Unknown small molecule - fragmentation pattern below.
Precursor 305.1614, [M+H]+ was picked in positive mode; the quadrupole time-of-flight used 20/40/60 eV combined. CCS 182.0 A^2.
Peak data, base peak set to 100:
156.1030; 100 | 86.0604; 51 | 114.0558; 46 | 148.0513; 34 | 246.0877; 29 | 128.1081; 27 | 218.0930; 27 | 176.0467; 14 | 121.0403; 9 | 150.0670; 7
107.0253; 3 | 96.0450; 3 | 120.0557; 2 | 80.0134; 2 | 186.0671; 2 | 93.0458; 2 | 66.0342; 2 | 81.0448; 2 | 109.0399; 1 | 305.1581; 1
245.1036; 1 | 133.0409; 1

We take [M+H]+, so the intact neutral weighs 305.1614 - 1.0073 = 304.1541 Da.
21 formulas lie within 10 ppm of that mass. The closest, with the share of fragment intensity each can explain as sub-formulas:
C15H20N4O3 +1.9 ppm, 100%
C13H25N2O4P -3.5 ppm, 98%
C14H25ClN2O3 -4.1 ppm, 97%
C9H21N8O2P +5.3 ppm, 87%
Fragment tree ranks C15H20N4O3 first (+1.9 ppm, RDBE 8).
Annotated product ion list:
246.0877 C12H12N3O3+, loss of C3H9N
218.0930 C11H12N3O2+, loss of C4H9NO
156.1030 C8H14NO2+, loss of C7H7N3O
148.0513 C7H6N3O+, loss of C8H15NO2
128.1081 C7H14NO+, loss of C8H7N3O2
114.0558 C5H8NO2+, loss of C10H13N3O
86.0604 C4H8NO+, loss of C11H13N3O2
Solution: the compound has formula C15H20N4O3 and SMILES Cc1noc2ncc(NC(=O)CCCC(=O)NC(C)C)cc12.
